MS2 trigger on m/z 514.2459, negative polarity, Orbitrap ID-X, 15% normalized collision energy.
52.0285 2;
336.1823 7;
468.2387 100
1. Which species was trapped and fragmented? [M+HCOO]-
2. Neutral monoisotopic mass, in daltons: 469.2478
3. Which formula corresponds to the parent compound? C28H31N5O2
4. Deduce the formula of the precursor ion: C29H32N5O4-
5. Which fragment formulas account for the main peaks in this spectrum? 468.2387 C28H30N5O2-, 336.1823 C19H22N5O-
6. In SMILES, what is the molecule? CC1(C)C(=O)N(C2CCc3c(O)cccc32)c2nc(Nc3cccc(CN4CCCC4)c3)ncc21
